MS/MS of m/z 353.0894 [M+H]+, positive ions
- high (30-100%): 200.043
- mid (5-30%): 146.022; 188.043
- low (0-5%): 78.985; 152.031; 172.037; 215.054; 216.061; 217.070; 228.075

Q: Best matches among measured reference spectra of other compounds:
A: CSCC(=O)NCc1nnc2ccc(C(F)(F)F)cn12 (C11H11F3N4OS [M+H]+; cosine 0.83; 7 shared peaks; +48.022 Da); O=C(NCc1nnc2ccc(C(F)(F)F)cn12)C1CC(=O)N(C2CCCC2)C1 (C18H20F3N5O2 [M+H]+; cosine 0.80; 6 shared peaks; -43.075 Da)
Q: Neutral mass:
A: 352.0817
Q: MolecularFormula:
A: C12H15F3N4O3S
Q: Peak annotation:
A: 200.043 C8H5F3N3+; 188.043 C7H5F3N3+
Q: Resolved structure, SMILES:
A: COC(C)CS(=O)(=O)NCc1nnc2ccc(C(F)(F)F)cn12
Q: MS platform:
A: Bruker timsTOF Pro 2
Q: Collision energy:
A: 40 eV
Q: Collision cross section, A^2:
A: 173.0
